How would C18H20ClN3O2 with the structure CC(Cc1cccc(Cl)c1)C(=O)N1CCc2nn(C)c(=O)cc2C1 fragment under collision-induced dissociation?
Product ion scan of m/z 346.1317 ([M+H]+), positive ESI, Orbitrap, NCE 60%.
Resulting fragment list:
125.015	100
164.082	72
120.089	18
119.085	15
165.090	10
166.098	6
91.054	5
163.074	5
